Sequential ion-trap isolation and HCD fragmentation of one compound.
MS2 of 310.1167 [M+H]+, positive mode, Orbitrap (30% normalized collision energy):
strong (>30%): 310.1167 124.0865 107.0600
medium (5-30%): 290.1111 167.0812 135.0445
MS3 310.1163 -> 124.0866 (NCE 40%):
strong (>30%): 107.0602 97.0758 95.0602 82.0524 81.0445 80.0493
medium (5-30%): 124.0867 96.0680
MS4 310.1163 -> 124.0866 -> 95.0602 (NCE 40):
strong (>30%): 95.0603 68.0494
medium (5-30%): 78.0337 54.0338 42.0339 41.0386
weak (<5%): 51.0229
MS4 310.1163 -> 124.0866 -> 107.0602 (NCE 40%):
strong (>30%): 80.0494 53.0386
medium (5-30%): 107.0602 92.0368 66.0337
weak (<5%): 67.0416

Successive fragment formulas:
C15H15F3N3O+ -(C9H5F3O)-> C6H10N3+ -(CH3N)-> C5H7N2+
C15H15F3N3O+ -(C9H5F3O)-> C6H10N3+ -(H3N)-> C6H7N2+
{"formula": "C15H14F3N3O", "smiles": "c1(CC(=O)N2CCc3nc[nH]c3C2)cccc(C(F)(F)F)c1", "name": "1-{1H,4H,5H,6H,7H-IMIDAZO[4,5-C]PYRIDIN-5-YL}-2-[3-(TRIFLUOROMETHYL)PHENYL]ETHAN-1-ONE"}
